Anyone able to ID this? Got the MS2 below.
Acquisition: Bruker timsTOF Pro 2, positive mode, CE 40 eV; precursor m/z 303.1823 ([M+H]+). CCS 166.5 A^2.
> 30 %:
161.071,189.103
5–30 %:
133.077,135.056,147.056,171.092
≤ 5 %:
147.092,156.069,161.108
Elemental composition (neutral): C16H22N4O2
Deduced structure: NC(=O)C1CCN(C(=O)c2cccnc2N2CCCCC2)C1
